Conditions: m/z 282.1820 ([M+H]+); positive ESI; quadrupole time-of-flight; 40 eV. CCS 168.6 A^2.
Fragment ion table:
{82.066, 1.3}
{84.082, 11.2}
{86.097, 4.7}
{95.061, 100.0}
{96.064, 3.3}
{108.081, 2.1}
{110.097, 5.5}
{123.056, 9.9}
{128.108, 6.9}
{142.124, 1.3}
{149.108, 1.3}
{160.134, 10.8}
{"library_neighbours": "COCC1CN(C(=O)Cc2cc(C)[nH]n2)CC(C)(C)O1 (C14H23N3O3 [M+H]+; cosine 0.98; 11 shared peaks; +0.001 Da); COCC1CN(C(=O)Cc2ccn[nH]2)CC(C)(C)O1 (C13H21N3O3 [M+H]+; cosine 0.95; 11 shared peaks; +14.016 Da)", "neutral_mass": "281.1739", "formula": "C14H23N3O3", "fragments": "160.134 C8H18NO2+, 128.108 C7H14NO+, 123.056 C6H7N2O+, 95.061 C5H7N2+, 84.082 C5H10N+", "smiles": "O1C(COC)CN(C(=O)Cc2ccn(C)n2)CC1(C)C"}
